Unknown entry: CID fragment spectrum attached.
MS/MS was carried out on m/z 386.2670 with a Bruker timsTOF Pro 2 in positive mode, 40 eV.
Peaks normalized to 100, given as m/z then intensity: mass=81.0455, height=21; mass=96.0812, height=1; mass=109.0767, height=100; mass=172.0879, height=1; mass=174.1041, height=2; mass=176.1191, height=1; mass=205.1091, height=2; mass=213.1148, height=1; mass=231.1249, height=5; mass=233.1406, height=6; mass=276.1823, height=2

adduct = [M+H]+
formula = C20H31N7O
smiles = CCn1cc(CN(C)C(=O)c2nc(C)c(C)c(N3CCC(N(C)C)C3)n2)cn1
